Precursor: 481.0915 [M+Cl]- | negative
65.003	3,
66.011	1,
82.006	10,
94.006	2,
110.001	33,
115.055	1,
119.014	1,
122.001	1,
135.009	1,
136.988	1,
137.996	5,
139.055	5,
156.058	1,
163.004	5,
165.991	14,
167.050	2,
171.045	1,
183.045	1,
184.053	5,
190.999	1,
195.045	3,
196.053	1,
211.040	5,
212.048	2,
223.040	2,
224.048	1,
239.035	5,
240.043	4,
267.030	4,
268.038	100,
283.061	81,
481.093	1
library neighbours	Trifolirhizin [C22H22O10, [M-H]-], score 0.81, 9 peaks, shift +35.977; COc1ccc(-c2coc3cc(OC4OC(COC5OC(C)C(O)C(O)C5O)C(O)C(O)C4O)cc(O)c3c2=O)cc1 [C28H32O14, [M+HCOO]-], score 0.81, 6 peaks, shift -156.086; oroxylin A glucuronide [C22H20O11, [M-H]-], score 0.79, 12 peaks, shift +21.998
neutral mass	446.1213
candidate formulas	C22H22O10 (+1.8 ppm), C15H20ClFN8O5 (-1.8 ppm), C22H24FN2O3PS (-1.9 ppm), C14H27ClN4O8S (-3.8 ppm), C19H25F2N2O4PS (-4.4 ppm); 151 CHNOPSFCl formulas within 5 ppm
formula	C22H22O10
fragments	283.061 C16H11O5-, 268.038 C15H8O5-, 239.035 C14H7O4-, 110.001 C5H2O3-, 82.006 C4H2O2-
class	Phenylpropanoids and polyketides / Flavonoids
name	Oroxylin 7-O-glucoside
smiles	COc1c(OC2OC(CO)C(O)C(O)C2O)cc2oc(-c3ccccc3)cc(=O)c2c1O
instrument	Orbitrap ID-X, MSn scans merged into one pseudo-MS2
collision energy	stepped or merged NCE 15/20/40/60
